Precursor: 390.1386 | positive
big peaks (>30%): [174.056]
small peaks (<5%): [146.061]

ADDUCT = [M+H]+
FORMULA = C20H21ClFN3O2
FRAGMENTS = 174.056 C10H8NO2+
GROUPS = amide, lactam, tertiary amine, benzene ring, aryl fluoride, aryl chloride
SMILES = CN(C)C(CNC(=O)c1ccc2c(c1)CCC(=O)N2)c1c(F)cccc1Cl
INSTRUMENT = Bruker timsTOF Pro 2
COLLISION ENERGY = 40 eV
CCS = 195.8
